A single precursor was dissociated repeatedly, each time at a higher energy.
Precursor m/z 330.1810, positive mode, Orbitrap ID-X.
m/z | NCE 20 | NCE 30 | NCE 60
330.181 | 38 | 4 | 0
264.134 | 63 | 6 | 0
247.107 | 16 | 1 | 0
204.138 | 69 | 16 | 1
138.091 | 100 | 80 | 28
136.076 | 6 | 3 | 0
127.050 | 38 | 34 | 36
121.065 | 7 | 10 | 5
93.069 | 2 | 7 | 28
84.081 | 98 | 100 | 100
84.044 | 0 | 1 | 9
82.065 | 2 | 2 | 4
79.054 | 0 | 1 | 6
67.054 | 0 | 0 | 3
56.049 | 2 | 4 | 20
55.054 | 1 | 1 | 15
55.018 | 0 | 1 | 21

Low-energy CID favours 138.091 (C8H12NO+), whereas high-energy CID favours 84.081 (C5H10N+).
- Precursor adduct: [M+H]+
- Annotated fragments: 264.134 C13H18N3O3+; 247.107 C13H15N2O3+; 204.138 C13H18NO+; 138.091 C8H12NO+; 127.050 C5H7N2O2+; 121.065 C8H9O+; 93.069 C7H9+; 84.081 C5H10N+
- Based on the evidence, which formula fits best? C18H23N3O3
- Connectivity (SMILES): COc1cnc(OC2CCN(C(=O)C3CC4C=CC3C4)CC2)nc1
